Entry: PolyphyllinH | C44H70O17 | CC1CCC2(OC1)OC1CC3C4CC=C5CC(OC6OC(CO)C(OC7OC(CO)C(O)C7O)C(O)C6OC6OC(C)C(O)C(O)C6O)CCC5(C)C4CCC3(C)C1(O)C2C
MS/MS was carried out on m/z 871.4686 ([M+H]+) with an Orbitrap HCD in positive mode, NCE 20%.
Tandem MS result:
**high (> 30 %)** 129.0541 [C6H9O3+] 147.0646 [C6H11O4+] 395.2946 [C27H39O2+] 413.3051 [C27H41O3+]
**mid (5–30 %)** 85.0279 [C4H5O2+] 115.0384 [C5H7O3+] 243.0858 279.1077
